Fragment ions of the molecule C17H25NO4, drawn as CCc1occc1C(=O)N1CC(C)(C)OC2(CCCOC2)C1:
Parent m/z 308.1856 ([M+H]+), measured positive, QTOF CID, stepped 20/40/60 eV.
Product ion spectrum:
strong (>30%): 123.0446 [C7H7O2+] 308.1856 [C17H26NO4+]
medium (5-30%): 84.0808 [C5H10N+] 97.0650 [C6H9O+] 108.0209 [C6H4O2+] 290.1752 [C17H24NO3+]
weak (<5%): 67.0546 [C5H7+] 79.0543 [C6H7+] 80.0260 [C5H4O+] 95.0493 [C6H7O+] 142.0871 [C7H12NO2+] 150.1282 [C10H16N+] 168.1382 [C10H18NO+]
CCS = 168.3
